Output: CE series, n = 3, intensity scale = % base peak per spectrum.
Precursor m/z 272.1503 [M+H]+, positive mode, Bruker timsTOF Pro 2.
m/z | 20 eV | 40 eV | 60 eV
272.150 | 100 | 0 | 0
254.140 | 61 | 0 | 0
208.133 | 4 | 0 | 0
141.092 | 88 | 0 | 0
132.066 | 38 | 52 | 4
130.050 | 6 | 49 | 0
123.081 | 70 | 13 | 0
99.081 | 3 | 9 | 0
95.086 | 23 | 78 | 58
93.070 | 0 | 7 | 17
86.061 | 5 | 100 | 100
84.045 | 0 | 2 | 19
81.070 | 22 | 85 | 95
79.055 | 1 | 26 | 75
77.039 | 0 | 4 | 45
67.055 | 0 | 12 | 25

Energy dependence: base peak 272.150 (C13H22NO5+) at low CE -> 86.061 (C4H8NO+) at high CE.
- Elemental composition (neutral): C13H21NO5
- Annotated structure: CC1CCC(CCC(=O)N2CCOC(C(=O)O)C2)O1
- Which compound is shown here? 4-[3-(5-methyloxolan-2-yl)propanoyl]morpholine-2-carboxylic acid
